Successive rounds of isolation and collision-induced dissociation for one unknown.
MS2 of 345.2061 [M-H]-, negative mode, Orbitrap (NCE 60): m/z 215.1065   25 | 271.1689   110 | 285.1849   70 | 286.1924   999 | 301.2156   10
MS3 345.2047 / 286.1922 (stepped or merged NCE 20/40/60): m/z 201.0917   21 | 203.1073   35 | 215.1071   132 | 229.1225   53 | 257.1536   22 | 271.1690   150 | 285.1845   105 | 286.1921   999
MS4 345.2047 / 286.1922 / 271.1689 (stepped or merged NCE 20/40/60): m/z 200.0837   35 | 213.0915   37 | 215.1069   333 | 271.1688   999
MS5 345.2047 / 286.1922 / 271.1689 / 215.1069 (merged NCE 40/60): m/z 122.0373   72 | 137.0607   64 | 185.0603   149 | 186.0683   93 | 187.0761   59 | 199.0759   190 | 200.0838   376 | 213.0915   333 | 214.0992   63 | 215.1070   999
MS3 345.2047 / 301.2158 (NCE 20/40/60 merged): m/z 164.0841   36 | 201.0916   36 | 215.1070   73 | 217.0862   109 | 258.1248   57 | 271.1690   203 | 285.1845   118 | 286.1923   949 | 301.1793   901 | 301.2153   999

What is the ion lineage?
C21H29O4-, minus C2H3O2 gives C19H26O2-, minus CH3 gives C18H23O2-, minus C4H8 gives C14H15O2-
C21H29O4-, minus CO2 gives C20H29O2-
formula	C21H30O4
smiles	COc1c(C(C)C)cc2c(c1O)C1(C(=O)O)CCCC(C)(C)C1CC2
name	12-O-Methylcarnosic acid
reported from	Salvia officinalis, Salvia rosmarinus, Salvia tomentosa, among others
